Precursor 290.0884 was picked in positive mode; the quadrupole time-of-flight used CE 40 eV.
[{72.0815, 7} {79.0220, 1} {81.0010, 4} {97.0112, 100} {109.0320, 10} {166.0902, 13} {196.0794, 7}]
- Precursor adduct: [M+H]+
- Neutral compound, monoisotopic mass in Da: 289.0806
- Neutral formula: C12H19NO3S2
- Structure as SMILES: S(=O)(=O)(CC)CC(C)N(C)C(=O)Cc1cccs1
